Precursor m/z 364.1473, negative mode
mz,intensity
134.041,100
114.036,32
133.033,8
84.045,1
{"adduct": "[M-H]-", "candidate_formulas": "C21H20FN3O2 (+1.7 ppm), C16H29ClNO4P (+6.3 ppm), C11H24ClN9OS (+9.0 ppm); 72 CHNOPSFCl formulas within 10 ppm", "formula": "C21H20FN3O2", "fragments": "134.041 C8H5FN-; 133.033 C8H4FN-", "smiles": "CC(NC(=O)c1cc2cc(F)ccc2[nH]1)c1cccc(N2CCCC2=O)c1", "instrument": "Bruker timsTOF Pro 2", "collision_energy": "60 eV", "ccs": "186.1"}
